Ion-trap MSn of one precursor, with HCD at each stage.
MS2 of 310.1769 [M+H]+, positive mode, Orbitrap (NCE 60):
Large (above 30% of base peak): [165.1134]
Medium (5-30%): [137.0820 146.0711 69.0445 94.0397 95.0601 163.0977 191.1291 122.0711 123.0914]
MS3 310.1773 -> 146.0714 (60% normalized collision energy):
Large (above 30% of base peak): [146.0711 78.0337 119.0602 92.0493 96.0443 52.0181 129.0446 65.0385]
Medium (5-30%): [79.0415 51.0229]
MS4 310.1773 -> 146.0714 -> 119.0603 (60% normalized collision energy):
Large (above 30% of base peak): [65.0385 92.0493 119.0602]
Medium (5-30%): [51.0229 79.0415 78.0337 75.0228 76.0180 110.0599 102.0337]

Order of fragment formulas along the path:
C16H20N7+ -(C8H12N4)-> C8H8N3+ -(CHN)-> C7H7N2+
FORMULA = C16H19N7
SMILES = CCNc1ccnc(N2CCN(c3cccnc3C#N)CC2)n1
